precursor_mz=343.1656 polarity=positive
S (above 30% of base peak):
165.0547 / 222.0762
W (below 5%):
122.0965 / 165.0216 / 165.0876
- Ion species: [M+H]+
- Which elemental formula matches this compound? C19H22N2O4
- Propose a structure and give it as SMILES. COc1ccc(C(=O)NCC(=O)Nc2cc(C)cc(C)c2)cc1OC
- Which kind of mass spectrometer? Orbitrap ID-X
- Which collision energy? NCE 20
